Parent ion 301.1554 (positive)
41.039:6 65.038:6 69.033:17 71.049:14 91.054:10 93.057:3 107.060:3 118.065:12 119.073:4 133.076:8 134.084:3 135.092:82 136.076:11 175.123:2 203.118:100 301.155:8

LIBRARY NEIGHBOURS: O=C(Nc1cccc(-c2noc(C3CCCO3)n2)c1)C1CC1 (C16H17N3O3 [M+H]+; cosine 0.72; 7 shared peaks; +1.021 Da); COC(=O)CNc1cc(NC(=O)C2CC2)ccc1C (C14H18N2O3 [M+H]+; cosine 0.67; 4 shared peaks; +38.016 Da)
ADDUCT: [M+H]+
FORMULA: C17H20N2O3
SMILES: O=C(Nc1ccc2c(c1)N(C(=O)C1CCCO1)CC2)C1CC1
INSTRUMENT: Orbitrap ID-X, MSn scans merged into one pseudo-MS2
COLLISION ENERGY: NCE 20/30/40/60 merged
